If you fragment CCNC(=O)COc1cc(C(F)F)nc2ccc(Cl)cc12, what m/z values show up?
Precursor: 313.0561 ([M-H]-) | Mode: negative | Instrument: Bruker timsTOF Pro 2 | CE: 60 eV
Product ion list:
73.0087 31
159.9963 999 C9H3ClN-
180.0012 66 C9H4ClFN-
187.9905 388 C10H3ClNO-
207.9933 35
207.9978 120
228.0034 469 C10H5ClF2NO-
CCS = 162.9
